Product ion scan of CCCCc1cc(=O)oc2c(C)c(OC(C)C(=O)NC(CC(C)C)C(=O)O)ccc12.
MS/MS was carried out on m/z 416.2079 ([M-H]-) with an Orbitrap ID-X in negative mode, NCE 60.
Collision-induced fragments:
<mzs>231.101 188.046 160.052 189.054 187.111</mzs>
<intensities>100 16 7 4 2</intensities>
